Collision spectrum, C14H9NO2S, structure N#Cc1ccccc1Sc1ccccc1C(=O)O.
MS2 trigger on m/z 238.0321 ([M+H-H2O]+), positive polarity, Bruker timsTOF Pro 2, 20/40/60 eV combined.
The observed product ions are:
238.033 ... 100
209.030 ... 56
139.055 ... 40
183.027 ... 18
177.058 ... 11
164.050 ... 10
208.022 ... 6
182.019 ... 4
138.047 ... 3
113.039 ... 2
